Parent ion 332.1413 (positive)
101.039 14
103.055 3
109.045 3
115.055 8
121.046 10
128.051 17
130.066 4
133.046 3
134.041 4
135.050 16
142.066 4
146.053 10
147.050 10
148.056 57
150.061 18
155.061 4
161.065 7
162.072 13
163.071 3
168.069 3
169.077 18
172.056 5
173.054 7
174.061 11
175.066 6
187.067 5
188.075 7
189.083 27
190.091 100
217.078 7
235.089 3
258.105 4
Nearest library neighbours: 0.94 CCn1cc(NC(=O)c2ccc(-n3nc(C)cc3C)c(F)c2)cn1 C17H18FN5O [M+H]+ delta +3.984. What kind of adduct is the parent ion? [M+H]+. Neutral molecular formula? C17H18FN3O3. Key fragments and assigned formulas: 190.091 C11H11FN2+, 189.083 C11H10FN2+, 148.056 C9H7FN+. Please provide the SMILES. Cc1cc(C)n(-c2ccc(C(=O)N(CC(=O)O)C3CC3)cc2F)n1. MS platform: Bruker timsTOF Pro 2. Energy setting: 60 eV. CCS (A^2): 180.4.
